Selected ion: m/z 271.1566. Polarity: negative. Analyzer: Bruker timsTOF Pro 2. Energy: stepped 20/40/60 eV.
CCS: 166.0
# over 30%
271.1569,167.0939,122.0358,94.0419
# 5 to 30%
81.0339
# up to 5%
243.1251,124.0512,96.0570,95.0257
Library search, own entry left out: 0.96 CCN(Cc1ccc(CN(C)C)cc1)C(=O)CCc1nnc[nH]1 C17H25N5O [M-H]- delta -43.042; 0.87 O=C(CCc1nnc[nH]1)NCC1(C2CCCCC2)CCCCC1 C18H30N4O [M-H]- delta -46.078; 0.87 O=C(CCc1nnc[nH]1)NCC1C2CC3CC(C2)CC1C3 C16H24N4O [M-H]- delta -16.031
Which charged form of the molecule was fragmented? [M-H]-
Composition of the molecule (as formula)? C15H20N4O
Which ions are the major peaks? 167.0939 C7H11N4O-; 122.0358 C5H4N3O-; 94.0419 C4H4N3-
Connectivity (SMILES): CCN(Cc1ccccc1C)C(=O)CCc1nnc[nH]1
